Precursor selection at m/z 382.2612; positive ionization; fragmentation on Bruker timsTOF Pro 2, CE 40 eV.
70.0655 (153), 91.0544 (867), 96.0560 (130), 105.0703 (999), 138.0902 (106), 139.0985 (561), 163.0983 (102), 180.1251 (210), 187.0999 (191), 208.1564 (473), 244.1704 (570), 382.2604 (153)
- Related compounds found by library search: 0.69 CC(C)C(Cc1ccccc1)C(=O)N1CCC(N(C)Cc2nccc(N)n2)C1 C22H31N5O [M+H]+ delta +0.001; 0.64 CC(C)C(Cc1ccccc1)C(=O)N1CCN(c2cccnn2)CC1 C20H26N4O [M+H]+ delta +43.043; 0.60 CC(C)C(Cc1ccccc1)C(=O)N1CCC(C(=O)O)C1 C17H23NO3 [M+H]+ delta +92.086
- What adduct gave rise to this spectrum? [M+H]+
- Calc. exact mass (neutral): 381.2529
- Possible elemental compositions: C22H31N5O (+2.8 ppm), C22H39NS2 (+4.0 ppm), C14H35N7O3S (+4.5 ppm), C14H30F3N9 (-9.7 ppm), C22H36FNOS (+9.9 ppm); 24 CHNOPSFCl formulas within 10 ppm
- Chemical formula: C22H31N5O
- Top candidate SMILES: CCC(C)C(C(=O)N1CCC(N(C)Cc2nccc(N)n2)C1)c1ccccc1
